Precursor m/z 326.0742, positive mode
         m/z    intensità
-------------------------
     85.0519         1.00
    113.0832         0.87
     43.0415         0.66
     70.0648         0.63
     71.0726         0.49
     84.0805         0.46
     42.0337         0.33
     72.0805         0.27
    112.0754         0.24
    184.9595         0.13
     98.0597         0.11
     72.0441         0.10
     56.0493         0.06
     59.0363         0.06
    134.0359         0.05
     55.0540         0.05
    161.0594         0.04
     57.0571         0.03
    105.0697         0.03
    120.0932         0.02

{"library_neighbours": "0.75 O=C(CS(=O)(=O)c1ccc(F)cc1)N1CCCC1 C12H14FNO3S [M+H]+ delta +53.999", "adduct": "[M+H]+", "neutral_mass": "325.0677", "formula": "C15H20BrNO2", "fragments": "113.0832 C6H11NO+; 85.0519 C4H7NO+; 71.0726 C4H9N+; 70.0648 C4H8N+; 43.0415 C2H5N+", "diagnostic_ions": "70.0648 = pyrrolinium (proline/pyrrolidine immonium)", "smiles": "O(CC(=O)N1CCCC1)c1ccc(C(C)C)cc1Br", "instrument": "Orbitrap ID-X", "collision_energy": "60% (normalized)"}
